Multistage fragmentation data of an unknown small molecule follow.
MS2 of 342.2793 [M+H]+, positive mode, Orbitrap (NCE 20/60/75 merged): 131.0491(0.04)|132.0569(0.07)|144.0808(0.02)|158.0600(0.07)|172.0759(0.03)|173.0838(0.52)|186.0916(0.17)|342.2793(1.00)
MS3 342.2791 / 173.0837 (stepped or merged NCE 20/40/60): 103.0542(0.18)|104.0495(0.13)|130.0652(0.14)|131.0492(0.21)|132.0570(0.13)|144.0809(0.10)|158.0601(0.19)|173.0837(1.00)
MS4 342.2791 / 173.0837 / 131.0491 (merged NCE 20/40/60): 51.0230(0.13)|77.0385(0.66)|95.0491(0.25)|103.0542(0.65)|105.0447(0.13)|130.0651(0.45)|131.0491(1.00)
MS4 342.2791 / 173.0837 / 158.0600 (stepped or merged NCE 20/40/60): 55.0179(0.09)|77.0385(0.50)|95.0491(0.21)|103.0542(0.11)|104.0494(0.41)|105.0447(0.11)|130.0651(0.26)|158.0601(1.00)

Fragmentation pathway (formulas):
C23H36NO+, minus C12H25 gives C11H11NO+, minus C2H4N gives C9H7O+
C23H36NO+, minus C12H25 gives C11H11NO+, minus CH3 gives C10H8NO+
FORMULA: C23H35NO
CLASS: Quinolines and derivatives / Quinolones and derivatives
NAME: Dihydroevocarpine
SMILES: c1ccc2c(=O)cc(CCCCCCCCCCCCC)n(C)c2c1
MAIN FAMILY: Rutaceae
